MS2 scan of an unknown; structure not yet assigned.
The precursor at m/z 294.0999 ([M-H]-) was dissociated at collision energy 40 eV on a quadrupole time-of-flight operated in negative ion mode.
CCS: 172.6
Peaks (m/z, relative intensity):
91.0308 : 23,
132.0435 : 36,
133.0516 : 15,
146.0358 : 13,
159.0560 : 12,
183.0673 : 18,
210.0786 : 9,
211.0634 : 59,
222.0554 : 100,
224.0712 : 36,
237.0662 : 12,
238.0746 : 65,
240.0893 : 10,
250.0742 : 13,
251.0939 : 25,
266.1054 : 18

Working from [M-H]-: M = 294.0999 + 1.0073 = 295.1072 Da.
Within 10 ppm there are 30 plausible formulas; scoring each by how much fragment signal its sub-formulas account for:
C8H18F4N3O2P -0.3 ppm, 86%
C15H13N5O2 +0.9 ppm, 87%
C12H22FNO2S2 -1.4 ppm, 75%
C12H14FN5O3 -3.0 ppm, 75%
Most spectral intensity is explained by C15H13N5O2; it sits at +0.9 ppm with RDBE 12.
The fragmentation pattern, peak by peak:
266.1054 C14H12N5O-, loss of carbon monoxide (CO)
251.0939 C14H11N4O-, loss of isocyanic acid (CHNO)
250.0742 C13H8N5O-, loss of C2H4O
238.0746 C12H8N5O-, loss of C3H4O
159.0560 C9H7N2O-, loss of C6H5N3O
133.0516 C6H5N4-, loss of C9H7NO2
91.0308 C5H3N2-, loss of C10H9N3O2
Fragment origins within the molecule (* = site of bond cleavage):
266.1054 *Nc1cc(Nc2ncnc3[nH]ccc23)ccc1OC(*)C
251.0939 *c1cc(Nc2ncnc3[nH]ccc23)ccc1OC(*)C
250.0742 *C(=O)Nc1cc(Nc2ncnc3[nH]ccc23)ccc1*
238.0746 *Nc1cc(Nc2ncnc3[nH]ccc23)ccc1O*
Spectrum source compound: CC1Oc2ccc(Nc3ncnc4[nH]ccc34)cc2NC1=O, C15H13N5O2.
